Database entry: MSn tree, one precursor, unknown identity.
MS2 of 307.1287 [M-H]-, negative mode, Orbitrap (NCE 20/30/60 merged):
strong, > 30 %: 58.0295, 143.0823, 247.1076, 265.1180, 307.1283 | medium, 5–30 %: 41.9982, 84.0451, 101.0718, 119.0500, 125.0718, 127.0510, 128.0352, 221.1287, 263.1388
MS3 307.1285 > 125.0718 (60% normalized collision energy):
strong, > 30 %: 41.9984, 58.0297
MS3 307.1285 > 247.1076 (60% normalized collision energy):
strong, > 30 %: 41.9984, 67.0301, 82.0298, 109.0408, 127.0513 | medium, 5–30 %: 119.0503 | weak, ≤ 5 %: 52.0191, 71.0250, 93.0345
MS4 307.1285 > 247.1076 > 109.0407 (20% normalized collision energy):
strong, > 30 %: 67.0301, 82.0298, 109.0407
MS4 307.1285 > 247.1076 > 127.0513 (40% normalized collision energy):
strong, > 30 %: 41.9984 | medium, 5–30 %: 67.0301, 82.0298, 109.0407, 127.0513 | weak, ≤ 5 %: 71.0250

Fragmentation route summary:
C15H19N2O5- -(C9H10O4)-> C6H9N2O-
C15H19N2O5- -(C2H4O2)-> C13H15N2O3- -(C8H10O2)-> C5H5N2O-
C15H19N2O5- -(C2H4O2)-> C13H15N2O3- -(C8H8O)-> C5H7N2O2-
FORMULA: C15H20N2O5
SMILES: CC(=O)NC(CCC(=O)O)C(=O)NCCc1ccc(O)cc1
